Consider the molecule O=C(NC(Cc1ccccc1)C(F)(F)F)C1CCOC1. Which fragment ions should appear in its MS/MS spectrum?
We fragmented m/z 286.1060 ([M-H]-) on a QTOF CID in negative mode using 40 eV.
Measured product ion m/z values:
# peak_mz	INTENSITY (%)	label
68.996	100	CF3-
84.046	24	C4H6NO-
85.031	2	C4H5O2-
94.031	6
101.039	18	C8H5-
114.057	11	C5H8NO2-
116.051	33	C8H6N-
118.067	65	C8H8N-
119.029	2
119.031	7
128.050	19	C9H6N-
149.042	23
159.080	3	C11H11O-
168.081	3	C12H10N-
186.094	7
189.092	11	C12H13O2-
195.051	13	C7H8F3NO2-
196.078	11
198.093	5	C13H12NO-
216.103	63	C13H14NO2-
Ion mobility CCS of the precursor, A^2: 161.0
